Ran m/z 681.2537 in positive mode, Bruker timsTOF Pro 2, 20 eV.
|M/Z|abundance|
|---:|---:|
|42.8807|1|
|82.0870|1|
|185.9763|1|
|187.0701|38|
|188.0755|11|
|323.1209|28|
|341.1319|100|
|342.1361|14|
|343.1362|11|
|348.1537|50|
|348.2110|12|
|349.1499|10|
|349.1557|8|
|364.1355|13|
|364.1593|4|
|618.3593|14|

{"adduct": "[2M+H]+", "formula": "C16H18F2N2O4"}
